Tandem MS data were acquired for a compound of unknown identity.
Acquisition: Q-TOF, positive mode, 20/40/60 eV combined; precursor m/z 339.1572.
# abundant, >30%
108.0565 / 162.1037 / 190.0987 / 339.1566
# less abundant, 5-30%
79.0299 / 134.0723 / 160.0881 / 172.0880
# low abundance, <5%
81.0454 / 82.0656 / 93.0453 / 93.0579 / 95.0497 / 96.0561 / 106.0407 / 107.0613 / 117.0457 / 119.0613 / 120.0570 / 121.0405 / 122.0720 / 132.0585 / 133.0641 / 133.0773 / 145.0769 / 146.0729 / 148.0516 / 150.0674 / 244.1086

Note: [M+H]+ assumed; M = 339.1572 - 1.0073 = 338.1499 Da.
55 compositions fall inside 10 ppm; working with C17H18N6O2 (+2.4 ppm; RDBE 12).
Consistent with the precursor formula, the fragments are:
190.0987 C10H12N3O+, loss of C7H7N3O
162.1037 C9H12N3+, loss of C8H7N3O2
160.0881 C9H10N3+, loss of C8H9N3O2
134.0723 C7H8N3+, loss of C10H11N3O2
108.0565 C5H6N3+, loss of C12H13N3O2
Matched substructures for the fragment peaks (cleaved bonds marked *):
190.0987 *C(=O)C1CCN(c2cnccn2)CC1
162.1037 *C1CCN(c2cnccn2)CC1
160.0881 *C1CCN(c2cnccn2)CC1
The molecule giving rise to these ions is Cc1noc2ncc(NC(=O)C3CCN(c4cnccn4)CC3)cc12 (C17H18N6O2).
